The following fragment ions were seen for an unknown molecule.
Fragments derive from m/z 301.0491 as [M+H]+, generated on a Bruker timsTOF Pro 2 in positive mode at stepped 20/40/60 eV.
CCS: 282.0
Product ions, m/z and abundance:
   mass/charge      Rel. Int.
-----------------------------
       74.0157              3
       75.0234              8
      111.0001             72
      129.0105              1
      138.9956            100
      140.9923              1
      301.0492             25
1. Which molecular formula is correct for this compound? C14H9ClN4O2
2. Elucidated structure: O=C(Oc1ccc(-n2cnnn2)cc1)c1cccc(Cl)c1
3. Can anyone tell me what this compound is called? 4-(1H-1,2,3,4-tetrazol-1-yl)phenyl 3-chlorobenzoate
